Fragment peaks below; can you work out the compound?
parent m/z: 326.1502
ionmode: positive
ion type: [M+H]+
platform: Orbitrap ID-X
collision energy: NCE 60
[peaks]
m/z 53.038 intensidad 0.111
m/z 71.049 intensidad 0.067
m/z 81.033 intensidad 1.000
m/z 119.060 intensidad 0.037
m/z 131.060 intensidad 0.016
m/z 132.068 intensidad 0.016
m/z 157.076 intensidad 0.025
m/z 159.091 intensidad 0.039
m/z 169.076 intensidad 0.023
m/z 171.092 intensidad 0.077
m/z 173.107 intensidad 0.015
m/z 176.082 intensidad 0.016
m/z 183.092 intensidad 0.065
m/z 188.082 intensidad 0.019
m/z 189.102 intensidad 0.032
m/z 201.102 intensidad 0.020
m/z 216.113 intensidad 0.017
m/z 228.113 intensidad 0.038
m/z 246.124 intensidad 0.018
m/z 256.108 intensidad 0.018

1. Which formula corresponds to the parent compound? C18H19N3O3
2. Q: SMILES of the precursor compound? O=C(Cn1c(C2CCCO2)nc2ccccc21)NCc1ccco1
